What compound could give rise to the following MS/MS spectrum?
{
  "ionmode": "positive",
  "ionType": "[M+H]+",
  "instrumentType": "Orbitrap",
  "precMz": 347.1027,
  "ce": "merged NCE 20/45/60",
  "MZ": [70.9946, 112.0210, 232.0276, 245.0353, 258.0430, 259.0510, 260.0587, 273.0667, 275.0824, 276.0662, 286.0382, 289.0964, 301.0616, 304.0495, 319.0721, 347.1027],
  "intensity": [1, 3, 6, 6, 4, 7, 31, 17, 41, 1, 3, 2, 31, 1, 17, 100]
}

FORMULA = C15H17F3N2O2S
SMILES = CCOC(=O)c1sc2nc(C(C)(C)C)cc(C(F)(F)F)c2c1N
